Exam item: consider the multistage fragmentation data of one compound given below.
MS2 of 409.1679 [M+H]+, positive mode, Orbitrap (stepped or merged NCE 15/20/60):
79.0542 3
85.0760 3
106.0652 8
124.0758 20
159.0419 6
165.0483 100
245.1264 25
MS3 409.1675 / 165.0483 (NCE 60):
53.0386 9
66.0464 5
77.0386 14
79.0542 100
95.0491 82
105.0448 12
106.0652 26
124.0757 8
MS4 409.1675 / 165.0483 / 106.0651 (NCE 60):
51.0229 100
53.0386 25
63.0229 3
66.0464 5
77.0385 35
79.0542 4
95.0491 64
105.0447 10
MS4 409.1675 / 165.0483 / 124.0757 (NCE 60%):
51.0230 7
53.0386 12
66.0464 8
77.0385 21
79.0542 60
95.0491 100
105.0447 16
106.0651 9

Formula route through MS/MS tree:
C20H24F3N4S+, minus C12H15F3N2 gives C8H9N2S+, minus CHNS gives C7H8N+
{"formula": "C20H23F3N4S", "smiles": "Cc1cc(C)nc(NC(=S)N2CCN(Cc3ccc(C(F)(F)F)cc3)CC2)c1"}
